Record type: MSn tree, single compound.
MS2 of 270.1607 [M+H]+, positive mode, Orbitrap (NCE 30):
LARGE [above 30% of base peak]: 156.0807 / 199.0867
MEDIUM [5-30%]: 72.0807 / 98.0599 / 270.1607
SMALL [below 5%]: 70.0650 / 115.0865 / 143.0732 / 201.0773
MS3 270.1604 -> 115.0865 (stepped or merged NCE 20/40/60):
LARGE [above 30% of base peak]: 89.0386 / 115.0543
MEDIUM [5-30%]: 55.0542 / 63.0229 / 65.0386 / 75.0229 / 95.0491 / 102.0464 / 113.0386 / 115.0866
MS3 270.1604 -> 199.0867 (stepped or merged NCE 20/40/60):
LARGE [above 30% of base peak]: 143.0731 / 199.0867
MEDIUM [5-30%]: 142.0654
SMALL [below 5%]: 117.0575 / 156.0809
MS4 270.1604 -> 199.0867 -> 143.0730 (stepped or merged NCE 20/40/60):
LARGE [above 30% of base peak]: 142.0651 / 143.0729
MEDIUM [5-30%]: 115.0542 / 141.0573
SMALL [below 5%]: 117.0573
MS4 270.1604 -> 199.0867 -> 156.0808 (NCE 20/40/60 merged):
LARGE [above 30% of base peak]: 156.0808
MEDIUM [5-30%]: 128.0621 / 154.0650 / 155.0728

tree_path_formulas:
C16H20N3O+ -(C11H9N)-> C5H11N2O+
C16H20N3O+ -(C4H9N)-> C12H11N2O+ -(C2H2NO)-> C10H9N+
C16H20N3O+ -(C4H9N)-> C12H11N2O+ -(CHNO)-> C11H10N+
Formula	C16H19N3O
Smiles	O=C(NCCc1ccc2ncccc2c1)N1CCCC1
